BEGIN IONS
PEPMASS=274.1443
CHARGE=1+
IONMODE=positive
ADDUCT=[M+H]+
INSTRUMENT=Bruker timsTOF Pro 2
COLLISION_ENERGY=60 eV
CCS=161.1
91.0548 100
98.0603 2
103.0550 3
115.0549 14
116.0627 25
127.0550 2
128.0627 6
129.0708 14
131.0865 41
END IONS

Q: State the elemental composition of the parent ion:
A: C16H20NO3+
Q: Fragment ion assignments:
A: 131.0865 C10H11+; 116.0627 C9H8+; 91.0548 C7H7+
Q: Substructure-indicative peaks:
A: 91.0548 = benzyl/tropylium
Q: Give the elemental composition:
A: C16H19NO3
Q: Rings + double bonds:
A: 8
Q: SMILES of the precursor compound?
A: O=C(O)C1CCN(C(=O)C2CCCc3ccccc32)C1
